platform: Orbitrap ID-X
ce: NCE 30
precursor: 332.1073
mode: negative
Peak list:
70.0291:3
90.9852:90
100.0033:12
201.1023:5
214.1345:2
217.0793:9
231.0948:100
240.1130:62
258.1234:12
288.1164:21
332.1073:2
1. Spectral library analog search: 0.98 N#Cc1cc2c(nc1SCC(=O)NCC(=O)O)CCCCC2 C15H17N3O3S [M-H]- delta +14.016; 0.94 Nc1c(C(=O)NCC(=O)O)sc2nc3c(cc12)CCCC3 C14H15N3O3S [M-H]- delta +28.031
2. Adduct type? [M-H]-
3. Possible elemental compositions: C16H19N3O3S (-0.4 ppm), C14H13F2N7O (-1.2 ppm), C11H26Cl2N3O2P (+1.8 ppm), C11H20ClN7OS (+2.2 ppm), C13H17F2N3O5 (+2.8 ppm); 34 CHNOPSFCl formulas within 5 ppm
4. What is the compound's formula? C16H19N3O3S
5. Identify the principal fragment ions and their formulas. 288.1164 C15H18N3OS-, 231.0948 C13H15N2S-, 217.0793 C12H13N2S-, 100.0033 C3H2NO3-, 70.0291 C3H4NO-
6. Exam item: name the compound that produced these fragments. ({[(3-cyano-6-ethyl-5,6,7,8-tetrahydro-2-quinolinyl)sulfanyl]acetyl}amino)acetic acid
7. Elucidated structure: O=C(O)CNC(=O)CSc1nc2c(cc1C#N)CC(CC)CC2
